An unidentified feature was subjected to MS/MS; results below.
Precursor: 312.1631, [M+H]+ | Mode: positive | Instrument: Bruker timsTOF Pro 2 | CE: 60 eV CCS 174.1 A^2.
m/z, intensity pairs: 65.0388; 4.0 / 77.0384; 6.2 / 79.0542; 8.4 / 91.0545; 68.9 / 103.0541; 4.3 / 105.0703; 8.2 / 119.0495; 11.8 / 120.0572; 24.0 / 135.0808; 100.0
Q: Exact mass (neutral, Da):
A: 311.1555
Q: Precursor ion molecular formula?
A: C16H26NO3S+
Q: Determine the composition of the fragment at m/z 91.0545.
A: C7H7+
Q: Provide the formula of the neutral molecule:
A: C16H25NO3S
Q: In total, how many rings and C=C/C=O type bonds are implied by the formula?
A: 5
Q: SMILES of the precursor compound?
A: COc1ccc(CN2CCC(C)(C)S(=O)(=O)CC2)cc1C
